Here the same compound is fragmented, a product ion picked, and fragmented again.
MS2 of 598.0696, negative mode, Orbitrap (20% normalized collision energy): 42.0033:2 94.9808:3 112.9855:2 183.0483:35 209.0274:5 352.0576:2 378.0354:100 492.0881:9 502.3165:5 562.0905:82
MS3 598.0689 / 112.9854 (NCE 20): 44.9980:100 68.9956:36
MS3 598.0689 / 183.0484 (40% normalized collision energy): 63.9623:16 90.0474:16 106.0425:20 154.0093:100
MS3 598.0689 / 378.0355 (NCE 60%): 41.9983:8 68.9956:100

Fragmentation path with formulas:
C25H20ClF7NO4S-, minus C16H9ClF7NO2 gives C9H11O2S-
- Fragmented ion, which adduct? [M+Cl]-
- Neutral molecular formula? C25H20F7NO4S
- Translate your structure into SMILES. CCS(=O)(=O)c1ccc(CC(=O)Nc2ccc(-c3ccc(C(O)(C(F)(F)F)C(F)(F)F)cc3F)cc2)cc1
